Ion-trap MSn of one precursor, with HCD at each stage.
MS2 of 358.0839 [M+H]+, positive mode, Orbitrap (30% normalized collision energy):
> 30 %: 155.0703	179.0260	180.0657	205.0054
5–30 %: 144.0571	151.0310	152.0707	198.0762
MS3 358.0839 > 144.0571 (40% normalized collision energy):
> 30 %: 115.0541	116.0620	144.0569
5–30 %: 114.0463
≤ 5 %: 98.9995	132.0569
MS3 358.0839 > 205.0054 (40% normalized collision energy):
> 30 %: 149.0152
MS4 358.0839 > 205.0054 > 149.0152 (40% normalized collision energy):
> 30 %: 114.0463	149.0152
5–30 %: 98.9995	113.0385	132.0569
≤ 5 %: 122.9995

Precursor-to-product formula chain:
C19H17ClNO4+ -(C8H11NO2)-> C11H6ClO2+ -(C2O2)-> C9H6Cl+
What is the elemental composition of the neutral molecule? C19H16ClNO4. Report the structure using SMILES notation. COc1cc(NC(=O)c2ccc(-c3ccc(Cl)cc3)o2)cc(OC)c1.
